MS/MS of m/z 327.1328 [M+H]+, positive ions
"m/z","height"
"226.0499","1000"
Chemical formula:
C18H18N2O4
Deduced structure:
Cn1c(C(=O)NCC2CCCO2)cc2c(=O)oc3ccccc3c21
Known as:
1-METHYL-4-OXO-N-[(OXOLAN-2-YL)METHYL]-1H,4H-CHROMENO[4,3-B]PYRROLE-2-CARBOXAMIDE
Instrument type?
Orbitrap ID-X
Collision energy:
30% (normalized)
